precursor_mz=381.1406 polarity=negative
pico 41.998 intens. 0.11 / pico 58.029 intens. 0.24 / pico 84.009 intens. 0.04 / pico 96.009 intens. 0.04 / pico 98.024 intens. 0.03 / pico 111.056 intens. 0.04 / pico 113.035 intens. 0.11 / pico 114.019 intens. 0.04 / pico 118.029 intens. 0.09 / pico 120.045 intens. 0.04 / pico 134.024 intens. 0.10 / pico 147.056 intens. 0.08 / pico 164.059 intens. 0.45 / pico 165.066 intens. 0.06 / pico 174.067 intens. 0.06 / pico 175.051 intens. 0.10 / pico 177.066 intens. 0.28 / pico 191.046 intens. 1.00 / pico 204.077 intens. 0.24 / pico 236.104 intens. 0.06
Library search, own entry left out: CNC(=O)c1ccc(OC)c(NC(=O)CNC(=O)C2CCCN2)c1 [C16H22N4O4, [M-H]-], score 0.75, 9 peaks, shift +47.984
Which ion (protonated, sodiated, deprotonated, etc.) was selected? [M+HCOO]-
Chemical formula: C15H20N4O5
Which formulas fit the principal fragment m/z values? 204.077 C10H10N3O2-; 191.046 C9H7N2O3-; 177.066 C9H9N2O2-; 164.059 C8H8N2O2-; 58.029 C2H4NO-
What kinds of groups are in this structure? amide, methoxy, benzene ring
Annotation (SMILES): CNC(=O)c1ccc(OC)c(NC(=O)CNC(=O)CNC(C)=O)c1
MS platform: Orbitrap ID-X
Energy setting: NCE 60
